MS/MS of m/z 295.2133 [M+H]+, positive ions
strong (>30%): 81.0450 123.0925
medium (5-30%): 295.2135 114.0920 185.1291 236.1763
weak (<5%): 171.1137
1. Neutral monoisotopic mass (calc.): 294.2056
2. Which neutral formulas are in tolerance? C15H26N4O2 (+1.5 ppm), C14H31ClN2O2 (-4.7 ppm), C8H23FN10O (+6.8 ppm); 10 CHNOPSFCl formulas within 10 ppm
3. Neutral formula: C15H26N4O2
4. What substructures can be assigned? amide; methoxy; tertiary amine; pyrrolidine; pyrazole
5. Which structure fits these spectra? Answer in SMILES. C(=O)(NC)C1(COC)CCCN1Cc1ccnn1C(C)C
6. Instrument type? Bruker timsTOF Pro 2
7. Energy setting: 20/40/60 eV combined
8. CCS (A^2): 169.3
